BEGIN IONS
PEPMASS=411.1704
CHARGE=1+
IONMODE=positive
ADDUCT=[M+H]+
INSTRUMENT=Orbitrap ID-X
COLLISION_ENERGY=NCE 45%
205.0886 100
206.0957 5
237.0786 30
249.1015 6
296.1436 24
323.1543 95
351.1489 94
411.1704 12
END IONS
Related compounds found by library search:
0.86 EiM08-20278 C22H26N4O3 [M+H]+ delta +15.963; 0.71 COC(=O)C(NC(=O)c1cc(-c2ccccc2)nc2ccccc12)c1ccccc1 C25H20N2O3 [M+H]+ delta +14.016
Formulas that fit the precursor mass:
C26H22N2O3 (+0.2 ppm), C21H22F4N2O2 (+3.4 ppm), C25H27ClO3 (-4.3 ppm); 74 CHNOPSFCl formulas within 5 ppm
Which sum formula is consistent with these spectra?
C26H22N2O3
Ion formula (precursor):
C26H23N2O3+
Degrees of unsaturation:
17
Q: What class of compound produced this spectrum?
Carboxylic acids and derivatives / Amino acids, peptides, and analogues
Proposed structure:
O=C(OC)C(Cc1ccccc1)NC(=O)c1cc(-c2ccccc2)nc2ccccc12
